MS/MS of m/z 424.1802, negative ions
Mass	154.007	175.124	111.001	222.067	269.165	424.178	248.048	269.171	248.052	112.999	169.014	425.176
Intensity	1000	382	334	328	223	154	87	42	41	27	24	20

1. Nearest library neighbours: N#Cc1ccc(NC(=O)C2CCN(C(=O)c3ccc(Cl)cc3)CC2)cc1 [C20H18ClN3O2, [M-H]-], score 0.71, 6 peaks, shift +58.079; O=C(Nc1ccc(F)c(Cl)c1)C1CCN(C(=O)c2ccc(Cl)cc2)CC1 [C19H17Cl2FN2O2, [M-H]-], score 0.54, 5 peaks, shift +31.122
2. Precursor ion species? [M-H]-
3. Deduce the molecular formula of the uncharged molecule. C24H28ClN3O2
4. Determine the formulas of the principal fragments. 269.165 C17H21N2O-, 248.048 C13H11ClNO2-, 175.124 C11H15N2-, 154.007 C7H5ClNO-, 111.001 C6H4Cl-
5. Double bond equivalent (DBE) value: 12
6. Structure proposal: O=C(Nc1ccccc1N1CCCCC1)C1CCN(C(=O)c2ccc(Cl)cc2)CC1
7. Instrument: Bruker timsTOF Pro 2
8. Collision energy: 40 eV
9. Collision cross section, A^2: 210.1
